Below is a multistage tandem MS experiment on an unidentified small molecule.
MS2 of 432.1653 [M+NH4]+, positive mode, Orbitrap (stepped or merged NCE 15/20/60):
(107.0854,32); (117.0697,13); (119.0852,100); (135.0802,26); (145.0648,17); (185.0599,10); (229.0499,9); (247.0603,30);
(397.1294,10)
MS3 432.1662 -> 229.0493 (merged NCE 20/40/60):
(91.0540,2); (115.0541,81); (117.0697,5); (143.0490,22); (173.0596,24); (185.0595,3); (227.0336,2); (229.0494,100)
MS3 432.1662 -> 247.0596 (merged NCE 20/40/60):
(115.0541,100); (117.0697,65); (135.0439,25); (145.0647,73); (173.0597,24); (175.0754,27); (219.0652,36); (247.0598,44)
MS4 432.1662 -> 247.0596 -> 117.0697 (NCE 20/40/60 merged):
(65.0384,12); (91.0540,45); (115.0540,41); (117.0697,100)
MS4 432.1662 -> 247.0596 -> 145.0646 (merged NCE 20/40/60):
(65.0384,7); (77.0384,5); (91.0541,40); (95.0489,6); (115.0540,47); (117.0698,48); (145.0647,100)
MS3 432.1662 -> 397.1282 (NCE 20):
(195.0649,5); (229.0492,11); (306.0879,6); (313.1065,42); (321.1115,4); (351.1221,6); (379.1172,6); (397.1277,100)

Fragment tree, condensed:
C22H26NO8+ -(C9H17NO4)-> C13H9O4+
C22H26NO8+ -(C9H15NO3)-> C13H11O5+ -(C3H2O4)-> C10H9O+
C22H26NO8+ -(H5NO)-> C22H21O7+
{"formula": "C22H22O8", "np_class": "Shikimates and Phenylpropanoids / Lignans", "smiles": "c12cc3c(cc1OCO2)C(O)C1COC(=O)C1C3c1cc(OC)c(OC)c(OC)c1", "reported_from": "Sinopodophyllum hexandrum, Podophyllum peltatum, Dysosma pleiantha, Linum flavum and 35 more"}
